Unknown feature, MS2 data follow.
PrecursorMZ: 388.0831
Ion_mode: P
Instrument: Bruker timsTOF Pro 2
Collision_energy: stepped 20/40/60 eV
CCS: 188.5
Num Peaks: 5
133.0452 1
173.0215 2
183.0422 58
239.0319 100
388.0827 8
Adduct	[M+H]+
Formula	C17H16F3NO4S
Smiles	CN(C(=O)c1ccc(-c2cccc(C(F)(F)F)c2)o1)C1CCS(=O)(=O)C1
